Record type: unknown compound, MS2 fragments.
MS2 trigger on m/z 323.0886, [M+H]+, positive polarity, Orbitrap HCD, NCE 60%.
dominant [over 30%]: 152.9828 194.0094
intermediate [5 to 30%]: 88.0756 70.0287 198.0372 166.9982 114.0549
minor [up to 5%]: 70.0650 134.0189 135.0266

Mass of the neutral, [M+H]+ basis: 323.0886 - 1.0073 = 322.0813 Da
Formula: C15H18N2O2S2, +1.1 ppm, RDBE 8 (one of 44 candidates at 5 ppm).
Breaking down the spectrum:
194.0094 C9H8NS2+, loss of C6H11NO2
114.0549 C5H8NO2+, loss of C10H11NS2
88.0756 C4H10NO+, loss of C11H9NOS2
70.0650 C4H8N+, loss of C11H11NO2S2
70.0287 C3H4NO+, loss of C12H15NOS2
Assigned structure Cc1nc(-c2cccs2)c(CCC(=O)N2CCOCC2)s1; molecular formula C15H18N2O2S2.
